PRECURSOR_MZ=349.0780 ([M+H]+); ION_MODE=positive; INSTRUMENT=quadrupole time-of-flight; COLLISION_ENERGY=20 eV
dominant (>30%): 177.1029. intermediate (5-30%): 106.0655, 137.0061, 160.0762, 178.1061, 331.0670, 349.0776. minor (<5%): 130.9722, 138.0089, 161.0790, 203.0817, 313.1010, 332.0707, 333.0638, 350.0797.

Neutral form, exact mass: 348.0699
Provide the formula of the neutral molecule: C17H17ClN2O2S
Annotation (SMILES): O=C(CCc1ccc(Cl)s1)NC1CCN(c2ccccc2)C1=O
Exam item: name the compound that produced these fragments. 3-(5-chlorothiophen-2-yl)-N-(2-oxo-1-phenylpyrrolidin-3-yl)propanamide
